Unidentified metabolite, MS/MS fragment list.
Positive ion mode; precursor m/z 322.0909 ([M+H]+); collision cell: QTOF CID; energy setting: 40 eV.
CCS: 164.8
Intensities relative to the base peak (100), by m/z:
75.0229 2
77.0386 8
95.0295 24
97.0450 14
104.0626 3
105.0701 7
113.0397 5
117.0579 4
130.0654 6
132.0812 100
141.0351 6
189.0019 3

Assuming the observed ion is [M+H]+, M is 322.0909 - 1.0073 = 321.0836 Da.
Taking C16H16FNO3S from the 63 candidates at 10 ppm (+0.4 ppm error, RDBE 9).
Subformula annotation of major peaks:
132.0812 C9H10N+, loss of C7H7FO3S
130.0654 C9H8N+, loss of C7H9FO3S
113.0397 C6H6FO+, loss of C10H11NO2S
105.0701 C8H9+, loss of C8H8FNO3S
97.0450 C6H6F+, loss of C10H11NO3S
95.0295 C6H4F+, loss of C10H13NO3S
77.0386 C6H5+, loss of C10H12FNO3S; phenyl
Output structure c12ccccc1CN(S(=O)(=O)c1cc(F)ccc1OC)CC2, formula C16H16FNO3S.
